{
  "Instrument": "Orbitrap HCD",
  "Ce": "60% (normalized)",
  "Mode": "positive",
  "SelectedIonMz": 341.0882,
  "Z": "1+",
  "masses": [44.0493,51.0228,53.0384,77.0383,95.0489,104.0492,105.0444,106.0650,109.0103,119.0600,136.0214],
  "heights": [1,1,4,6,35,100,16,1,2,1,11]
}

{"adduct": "[M+H]+", "neutral_mass": "340.0816", "precursor_ion": "C17H17N4S2+", "diagnostic_ions": "77.0383 = phenyl", "formula": "C17H16N4S2", "smiles": "CN(C)N=C1SC(=Nc2ccccc2)C(=Nc2ccccc2)S1", "name": "4,5-bis(phenylimino)-1,3-dithiolan-2-one dimethylhydrazone"}
